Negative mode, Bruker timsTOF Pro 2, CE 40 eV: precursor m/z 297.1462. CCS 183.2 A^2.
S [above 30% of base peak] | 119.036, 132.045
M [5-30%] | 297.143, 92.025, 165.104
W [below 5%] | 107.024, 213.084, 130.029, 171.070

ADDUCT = [M-H]-
FORMULA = C15H18N6O
SMILES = Cn1cc(C2OCCCC2CNc2cnc(C#N)cn2)cn1
NAME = 5-({[(2R,3S)-2-(1-methyl-1H-pyrazol-4-yl)oxan-3-yl]methyl}amino)pyrazine-2-carbonitrile
